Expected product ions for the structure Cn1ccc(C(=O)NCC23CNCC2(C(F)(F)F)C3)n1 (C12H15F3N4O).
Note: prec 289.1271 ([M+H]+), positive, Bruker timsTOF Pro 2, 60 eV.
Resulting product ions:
# +++ (> 30 %)
109.040 [C5H5N2O+]
# ++ (5–30 %)
94.066 [C6H8N+]	80.050 [C5H6N+]	95.030	97.045	164.069 [C7H9F3N+]	104.031 [C4H4F2N+]	115.036 [C6H5F2+]	77.039 [C6H5+]
# + (≤ 5 %)
116.031	124.037 [C4H5F3N+]	144.063	127.036 [C7H5F2+]	77.020 [C3H3F2+]	124.056 [C7H7FN+]
CCS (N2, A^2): 158.8
